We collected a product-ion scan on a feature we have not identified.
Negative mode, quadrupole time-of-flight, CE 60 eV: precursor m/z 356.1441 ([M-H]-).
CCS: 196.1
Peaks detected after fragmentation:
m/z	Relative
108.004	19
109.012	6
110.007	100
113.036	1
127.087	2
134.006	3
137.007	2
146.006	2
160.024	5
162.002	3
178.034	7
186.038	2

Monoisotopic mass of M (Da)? 357.1511
Q: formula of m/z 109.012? C6H5S-
How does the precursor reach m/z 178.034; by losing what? C10H14N2O
What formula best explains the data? C19H23N3O2S
Structure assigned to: N-tert-butyl-2-{[4-(pyridin-2-ylsulfanyl)phenyl]formamido}propanamide
Tentative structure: CC(NC(=O)c1ccc(Sc2ccccn2)cc1)C(=O)NC(C)(C)C
